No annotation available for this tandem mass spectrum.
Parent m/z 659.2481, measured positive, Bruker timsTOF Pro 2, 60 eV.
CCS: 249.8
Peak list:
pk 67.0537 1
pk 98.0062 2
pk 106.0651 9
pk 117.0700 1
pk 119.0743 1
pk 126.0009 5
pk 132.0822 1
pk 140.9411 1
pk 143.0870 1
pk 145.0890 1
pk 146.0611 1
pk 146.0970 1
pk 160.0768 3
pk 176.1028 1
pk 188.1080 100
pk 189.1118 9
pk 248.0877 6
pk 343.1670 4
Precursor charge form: [2M+H]+. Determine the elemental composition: C17H19N3O2S. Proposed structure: Cc1ncc(C(=O)NCc2cccc(NC(=O)C3CCC3)c2)s1.
